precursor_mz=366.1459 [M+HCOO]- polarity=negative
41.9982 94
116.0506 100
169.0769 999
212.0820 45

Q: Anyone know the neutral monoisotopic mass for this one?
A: 321.1477
Q: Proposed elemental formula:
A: C19H19N3O2
Q: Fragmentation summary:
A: 212.0820 C12H10N3O-, 169.0769 C11H9N2-, 116.0506 C8H6N-, 41.9982 CNO-
Q: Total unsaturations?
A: 12
Q: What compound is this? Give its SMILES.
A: CC(NC(=O)OCc1ccccc1)c1ncc(-c2ccccc2)[nH]1
Q: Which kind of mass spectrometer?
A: Orbitrap ID-X, MSn scans merged into one pseudo-MS2
Q: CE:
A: merged NCE 15/20/40/60
